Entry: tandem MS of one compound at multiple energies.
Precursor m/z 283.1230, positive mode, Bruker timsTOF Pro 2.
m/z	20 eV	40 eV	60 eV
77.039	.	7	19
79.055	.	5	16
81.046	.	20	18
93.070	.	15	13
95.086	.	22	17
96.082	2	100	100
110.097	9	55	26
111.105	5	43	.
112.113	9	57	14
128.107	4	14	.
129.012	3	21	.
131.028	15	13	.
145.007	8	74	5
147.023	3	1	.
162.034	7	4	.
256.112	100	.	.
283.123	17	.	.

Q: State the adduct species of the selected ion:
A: [M+H-CH3OH]+
Q: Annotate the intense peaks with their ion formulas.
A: 256.112 C16H15FNO+, 145.007 C9H2FO+
Q: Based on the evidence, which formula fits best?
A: C18H19FN2O2
Q: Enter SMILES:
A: CC(=O)Nc1cc(C(=O)NCCc2cccc(C)c2)ccc1F
